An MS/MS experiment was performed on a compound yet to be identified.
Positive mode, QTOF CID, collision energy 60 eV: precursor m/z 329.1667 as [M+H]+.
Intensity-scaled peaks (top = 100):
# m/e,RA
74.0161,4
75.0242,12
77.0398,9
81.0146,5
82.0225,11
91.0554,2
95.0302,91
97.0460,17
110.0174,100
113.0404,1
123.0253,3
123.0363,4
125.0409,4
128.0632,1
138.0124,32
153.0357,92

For [M+H]+ the neutral molecule weighs 329.1667 - 1.0073 = 328.1594.
42 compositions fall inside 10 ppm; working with C19H21FN2O2 (+2.2 ppm; RDBE 10).
The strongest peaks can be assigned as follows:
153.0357 C8H6FO2+, loss of C11H16N2
138.0124 C7H3FO2+, loss of C12H19N2
110.0174 C6H3FO+, loss of C13H19N2O
97.0460 C6H6F+, loss of C13H16N2O2
95.0302 C6H4F+, loss of C13H18N2O2
82.0225 C5H3F+, loss of C14H19N2O2
81.0146 C5H2F+, loss of C14H20N2O2
Explained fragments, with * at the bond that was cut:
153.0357 *C(=O)c1cc(F)ccc1OC
138.0124 *Oc1ccc(F)cc1C(*)=O
110.0174 *Oc1ccc(F)cc1*
97.0460 *c1ccc(F)cc1*
These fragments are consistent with 1-[(3R,4R)-1-(5-fluoro-2-methoxybenzoyl)-4-phenylpyrrolidin-3-yl]methanamine, C19H21FN2O2 (COc1ccc(F)cc1C(=O)N1CC(CN)C(c2ccccc2)C1).
